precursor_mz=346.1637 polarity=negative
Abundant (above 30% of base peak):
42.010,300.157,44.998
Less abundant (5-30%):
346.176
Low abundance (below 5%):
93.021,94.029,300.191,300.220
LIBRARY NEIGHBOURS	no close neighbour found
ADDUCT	[M+HCOO]-
FORMULA	C14H19N7O
SMILES	CCCn1nnnc1NCc1ccc2c(c1)n(C)c(=O)n2C
INSTRUMENT	Orbitrap ID-X, MSn scans merged into one pseudo-MS2
COLLISION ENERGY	stepped or merged NCE 15/20/40/60
